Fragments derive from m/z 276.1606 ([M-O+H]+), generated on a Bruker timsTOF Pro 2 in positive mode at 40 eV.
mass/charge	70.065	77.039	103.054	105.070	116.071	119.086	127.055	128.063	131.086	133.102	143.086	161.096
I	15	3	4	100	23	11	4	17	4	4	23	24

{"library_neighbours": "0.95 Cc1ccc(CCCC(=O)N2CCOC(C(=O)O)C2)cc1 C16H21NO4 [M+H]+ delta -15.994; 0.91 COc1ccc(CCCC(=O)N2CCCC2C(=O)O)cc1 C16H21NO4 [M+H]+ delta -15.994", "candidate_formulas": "C9H21N7O2S (+1.7 ppm), C16H21NO4 (+4.1 ppm), C17H22FNS (+8.7 ppm); 17 CHNOPSFCl formulas within 10 ppm", "formula": "C16H21NO4", "precursor_ion": "C16H22NO3+", "fragments": "161.096 C11H13O+; 143.086 C11H11+; 128.063 C10H8+; 116.071 C5H10NO2+; 105.070 C8H9+", "rdbe": "7", "smiles": "Cc1ccc(CCCC(=O)N2CCOCC2C(=O)O)cc1"}
